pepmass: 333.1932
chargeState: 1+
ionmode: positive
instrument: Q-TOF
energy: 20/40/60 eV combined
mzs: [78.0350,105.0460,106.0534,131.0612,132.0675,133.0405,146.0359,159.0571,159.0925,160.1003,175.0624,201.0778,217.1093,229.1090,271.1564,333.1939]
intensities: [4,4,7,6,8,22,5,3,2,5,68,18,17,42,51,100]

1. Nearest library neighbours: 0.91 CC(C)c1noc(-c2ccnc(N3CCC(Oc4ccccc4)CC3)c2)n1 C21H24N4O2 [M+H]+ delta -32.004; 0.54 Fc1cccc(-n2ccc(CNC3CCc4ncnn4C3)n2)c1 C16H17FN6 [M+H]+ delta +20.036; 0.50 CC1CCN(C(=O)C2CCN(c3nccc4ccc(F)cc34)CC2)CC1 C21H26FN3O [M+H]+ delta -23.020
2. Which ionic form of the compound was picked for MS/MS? [M+H]+
3. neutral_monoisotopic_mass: 332.1848
4. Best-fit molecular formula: C17H24N4O3
5. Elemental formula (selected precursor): C17H25N4O3+
6. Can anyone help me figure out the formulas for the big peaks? 271.1564 C15H19N4O+; 229.1090 C12H13N4O+; 217.1093 C11H13N4O+; 201.0778 C10H9N4O+; 175.0624 C8H7N4O+; 146.0359 C7H4N3O+; 131.0612 C8H7N2+; 106.0534 C6H6N2+
7. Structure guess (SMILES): CC(C)c1noc(-c2ccnc(N3CCC(OCCO)CC3)c2)n1
